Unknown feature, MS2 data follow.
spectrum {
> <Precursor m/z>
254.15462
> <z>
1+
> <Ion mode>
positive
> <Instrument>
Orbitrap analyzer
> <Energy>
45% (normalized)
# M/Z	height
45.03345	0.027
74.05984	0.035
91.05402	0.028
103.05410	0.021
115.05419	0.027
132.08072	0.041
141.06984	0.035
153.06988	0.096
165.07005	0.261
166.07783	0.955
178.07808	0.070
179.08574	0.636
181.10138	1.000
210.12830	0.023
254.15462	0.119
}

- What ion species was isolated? [M+H]+
- What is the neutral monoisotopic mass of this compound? 253.1467
- Elemental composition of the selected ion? C17H20NO+
- Label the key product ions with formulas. 181.10138 C14H13+; 179.08574 C14H11+; 166.07783 C13H10+
- m/z 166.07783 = C13H10+
- Mass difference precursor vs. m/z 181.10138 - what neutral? C3H7NO
- Do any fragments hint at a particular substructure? 91.05402 = benzyl/tropylium
- Elemental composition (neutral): C17H19NO
- Compute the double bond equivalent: 9
- What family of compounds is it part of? Amines
- Identify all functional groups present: tertiary amine; benzene ring
- Structure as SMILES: CN1CCOC(c2ccccc2)c2ccccc2C1
- Molecule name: Nefopam
